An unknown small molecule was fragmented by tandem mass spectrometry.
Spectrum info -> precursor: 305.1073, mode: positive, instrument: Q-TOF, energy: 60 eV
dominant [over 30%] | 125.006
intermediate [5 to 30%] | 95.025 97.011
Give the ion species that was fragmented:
[M+H]+
Anyone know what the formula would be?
C14H16N4O2S
Detected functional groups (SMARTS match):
amide; piperazine; thiophene; pyrazole
Connectivity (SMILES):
Cc1ccc(C(=O)N2CCN(C(=O)c3cc[nH]n3)CC2)s1
